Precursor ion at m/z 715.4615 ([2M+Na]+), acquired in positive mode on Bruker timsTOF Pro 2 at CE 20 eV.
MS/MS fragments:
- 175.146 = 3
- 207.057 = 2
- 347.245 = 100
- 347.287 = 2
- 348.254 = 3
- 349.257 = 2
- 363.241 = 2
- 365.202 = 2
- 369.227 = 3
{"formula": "C19H30N4O2", "rdbe": "7", "smiles": "CCCN1CCC(CNC(=O)N2CCC(Oc3cccnc3)C2)CC1"}
